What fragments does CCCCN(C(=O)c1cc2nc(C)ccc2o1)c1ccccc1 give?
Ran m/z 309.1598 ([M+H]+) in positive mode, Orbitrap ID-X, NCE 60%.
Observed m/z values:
Strong, 30-100%: [134.060]
Medium, 5-30%: [253.098 / 225.103 / 224.095 / 223.087 / 162.055 / 160.039 / 133.052 / 124.076 / 106.065 / 105.057 / 104.049 / 79.054]
Weak, 0-5%: [235.087 / 207.092 / 195.092 / 148.112 / 147.068 / 122.060 / 57.070]
